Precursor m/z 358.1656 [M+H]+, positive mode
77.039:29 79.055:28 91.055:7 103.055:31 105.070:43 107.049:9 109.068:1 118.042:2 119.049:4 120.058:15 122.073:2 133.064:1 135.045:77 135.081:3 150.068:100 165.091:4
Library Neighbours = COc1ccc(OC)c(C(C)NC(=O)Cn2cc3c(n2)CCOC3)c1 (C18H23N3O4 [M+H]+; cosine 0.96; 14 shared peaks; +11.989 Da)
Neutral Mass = 357.1576
Formula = C20H23NO5
Smiles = COc1ccc(OC)c(C(C)NC(=O)CCc2ccc(C(=O)O)cc2)c1
Name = 4-(2-{[1-(2,5-dimethoxyphenyl)ethyl]carbamoyl}ethyl)benzoic acid
Instrument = Bruker timsTOF Pro 2
Collision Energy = 60 eV
Ccs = 178.1
